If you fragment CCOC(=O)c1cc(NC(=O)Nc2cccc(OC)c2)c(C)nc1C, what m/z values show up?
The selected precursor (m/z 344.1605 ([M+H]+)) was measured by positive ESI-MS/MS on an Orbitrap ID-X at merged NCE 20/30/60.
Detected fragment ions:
**LOW ABUNDANCE [≤ 5 %]** 147.0552 [C8H7N2O+], 149.0709 [C8H9N2O+], 175.0503 [C9H7N2O2+]
**LESS ABUNDANT [5–30 %]** 124.0754 [C7H10NO+], 167.0815 [C8H11N2O2+]
**ABUNDANT [> 30 %]** 193.0608 [C9H9N2O3+], 221.0921 [C11H13N2O3+], 344.1598 [C18H22N3O4+]
